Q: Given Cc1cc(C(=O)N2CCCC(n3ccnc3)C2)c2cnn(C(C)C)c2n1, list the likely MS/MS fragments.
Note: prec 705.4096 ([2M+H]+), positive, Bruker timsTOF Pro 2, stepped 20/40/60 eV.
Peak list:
# S (over 30%)
353.208
# M (5 to 30%)
202.098; 285.171
# W (up to 5%)
243.125
